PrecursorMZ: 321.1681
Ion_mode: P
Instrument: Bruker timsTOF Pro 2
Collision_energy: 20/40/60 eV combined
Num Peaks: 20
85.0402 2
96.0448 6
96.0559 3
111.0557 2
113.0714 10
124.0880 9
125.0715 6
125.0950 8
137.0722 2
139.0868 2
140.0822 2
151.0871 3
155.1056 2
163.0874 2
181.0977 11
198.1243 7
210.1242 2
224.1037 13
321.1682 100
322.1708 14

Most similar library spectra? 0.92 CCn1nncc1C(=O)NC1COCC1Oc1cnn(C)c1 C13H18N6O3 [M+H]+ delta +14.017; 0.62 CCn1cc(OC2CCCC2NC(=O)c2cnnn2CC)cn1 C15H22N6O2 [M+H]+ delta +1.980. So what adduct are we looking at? [M+H]+. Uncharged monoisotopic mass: 320.1597. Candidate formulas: C14H20N6O3 (+3.5 ppm), C12H17FN10 (-4.2 ppm), C11H24ClF3N4O (+5.5 ppm), C16H29ClO2S (+9.8 ppm), C11H22ClFN8 (-9.9 ppm); 33 CHNOPSFCl formulas within 10 ppm. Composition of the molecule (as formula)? C14H20N6O3. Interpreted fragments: 224.1037 C10H14N3O3+, 181.0977 C9H13N2O2+, 113.0714 C5H9N2O+. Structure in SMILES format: C1(Oc2cnn(CC)c2)COCC1NC(=O)c1cnnn1CC.
